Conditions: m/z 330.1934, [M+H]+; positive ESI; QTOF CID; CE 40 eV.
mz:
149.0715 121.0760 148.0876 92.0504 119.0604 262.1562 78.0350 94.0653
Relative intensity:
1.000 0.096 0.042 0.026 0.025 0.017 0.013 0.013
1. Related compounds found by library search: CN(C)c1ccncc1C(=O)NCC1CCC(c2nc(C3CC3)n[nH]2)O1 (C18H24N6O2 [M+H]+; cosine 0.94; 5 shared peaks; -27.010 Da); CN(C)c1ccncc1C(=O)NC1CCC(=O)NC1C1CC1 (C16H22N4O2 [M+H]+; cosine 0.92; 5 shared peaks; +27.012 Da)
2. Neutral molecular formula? C17H23N5O2
3. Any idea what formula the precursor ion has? C17H24N5O2+
4. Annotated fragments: 149.0715 C8H9N2O+; 148.0876 C8H10N3+; 121.0760 C7H9N2+
5. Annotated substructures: amide, alcohol, pyridine, imidazole
6. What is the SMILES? CN(C)c1ccncc1C(=O)NC1CC(Cn2ccnc2)CC1O
